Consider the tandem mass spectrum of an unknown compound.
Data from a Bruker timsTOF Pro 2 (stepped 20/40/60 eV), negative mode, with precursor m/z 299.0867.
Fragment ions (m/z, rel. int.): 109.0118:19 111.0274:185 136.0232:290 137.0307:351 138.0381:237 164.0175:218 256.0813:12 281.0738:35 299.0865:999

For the [M-H]- case the neutral comes to 299.0867 + 1.0073 = 300.0940 Da.
48 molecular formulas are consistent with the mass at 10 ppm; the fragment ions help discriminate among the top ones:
C7H18FN6O2PS +2.1 ppm, 100%
C16H16N2O2S +2.4 ppm, 100%
C11H17ClN6S +5.3 ppm, 97%
C9H13FN8OS +7.6 ppm, 99%
Result: C16H16N2O2S (+2.4 ppm, RDBE 10). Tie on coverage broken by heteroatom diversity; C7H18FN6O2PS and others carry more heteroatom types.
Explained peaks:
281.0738 C16H13N2OS-, loss of water (H2O)
164.0175 C8H6NOS-, loss of C8H9NO
138.0381 C7H8NS-, loss of C9H7NO2
137.0307 C7H7NS-, loss of C9H8NO2
136.0232 C7H6NS-, loss of C9H9NO2
Conclusion: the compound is c12c(sc(NC(=O)c3ccccc3C)c1C(N)=O)CCC2, formula C16H16N2O2S.
Exact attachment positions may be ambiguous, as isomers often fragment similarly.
